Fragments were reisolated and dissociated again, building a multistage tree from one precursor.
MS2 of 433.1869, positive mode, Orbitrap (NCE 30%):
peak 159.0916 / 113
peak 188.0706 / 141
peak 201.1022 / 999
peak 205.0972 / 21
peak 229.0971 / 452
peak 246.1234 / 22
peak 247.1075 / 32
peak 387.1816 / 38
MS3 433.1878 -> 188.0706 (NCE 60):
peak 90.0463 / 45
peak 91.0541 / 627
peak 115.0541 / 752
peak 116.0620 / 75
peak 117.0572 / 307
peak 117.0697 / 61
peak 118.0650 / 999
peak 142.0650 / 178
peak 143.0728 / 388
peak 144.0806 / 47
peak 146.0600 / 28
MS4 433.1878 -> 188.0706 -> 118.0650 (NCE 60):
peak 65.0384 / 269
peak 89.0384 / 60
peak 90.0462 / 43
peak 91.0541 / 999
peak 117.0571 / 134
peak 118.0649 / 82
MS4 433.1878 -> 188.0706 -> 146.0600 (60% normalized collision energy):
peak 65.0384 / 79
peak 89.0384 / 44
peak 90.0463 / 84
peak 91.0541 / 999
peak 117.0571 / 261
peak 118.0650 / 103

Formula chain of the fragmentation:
C24H25N4O4+ -(C13H15N3O2)-> C11H10NO2+ -(C3H2O2)-> C8H8N+
C24H25N4O4+ -(C13H15N3O2)-> C11H10NO2+ -(C2H2O)-> C9H8NO+
- Adduct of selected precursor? [M+H]+
- Anyone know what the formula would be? C24H24N4O4
- Proposed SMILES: COc1ccc(-c2n[nH]c(C)c2CC(=O)NC(Cc2c[nH]c3ccccc23)C(=O)O)cc1
